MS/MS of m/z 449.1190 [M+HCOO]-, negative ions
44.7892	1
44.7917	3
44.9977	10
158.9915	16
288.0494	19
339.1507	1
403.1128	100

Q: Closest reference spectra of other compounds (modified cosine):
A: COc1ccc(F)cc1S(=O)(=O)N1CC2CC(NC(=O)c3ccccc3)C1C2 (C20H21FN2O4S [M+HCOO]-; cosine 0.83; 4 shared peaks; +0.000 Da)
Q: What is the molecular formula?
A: C20H21FN2O4S
Q: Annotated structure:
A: COCCCNC(=O)Cn1cc(S(=O)(=O)c2ccc(F)cc2)c2ccccc21
Q: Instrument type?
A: Orbitrap ID-X
Q: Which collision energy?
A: NCE 20
